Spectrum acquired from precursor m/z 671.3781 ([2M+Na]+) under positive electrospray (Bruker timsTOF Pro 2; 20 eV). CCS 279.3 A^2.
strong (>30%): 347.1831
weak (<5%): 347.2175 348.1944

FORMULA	C19H24N4O
PRECURSOR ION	C38H48N8NaO2+
